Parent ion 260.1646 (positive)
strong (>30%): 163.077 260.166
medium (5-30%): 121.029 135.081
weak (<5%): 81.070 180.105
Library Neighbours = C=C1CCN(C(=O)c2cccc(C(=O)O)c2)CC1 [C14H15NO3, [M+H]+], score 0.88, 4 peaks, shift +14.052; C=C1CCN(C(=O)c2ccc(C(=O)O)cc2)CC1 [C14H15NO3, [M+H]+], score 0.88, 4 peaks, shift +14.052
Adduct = [M+H-CH3OH]+
Formula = C17H25NO3
Smiles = C1(CNC(=O)c2cccc(OCCC)c2)(COC)CCC1
Instrument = Bruker timsTOF Pro 2
Collision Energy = stepped 20/40/60 eV
Ccs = 166.5
